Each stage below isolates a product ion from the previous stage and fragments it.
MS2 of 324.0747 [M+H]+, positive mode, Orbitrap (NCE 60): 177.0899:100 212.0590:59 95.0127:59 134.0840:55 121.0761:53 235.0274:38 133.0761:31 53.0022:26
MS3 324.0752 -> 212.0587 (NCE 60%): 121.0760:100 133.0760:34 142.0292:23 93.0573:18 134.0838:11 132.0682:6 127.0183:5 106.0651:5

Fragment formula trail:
C14H15ClN3O4+ -(C5H4O3)-> C9H11ClN3O+
1. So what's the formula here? C14H14ClN3O4
2. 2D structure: O=C1NCCN1c1cc(NC(=O)C2(C(=O)O)CC2)ccc1Cl
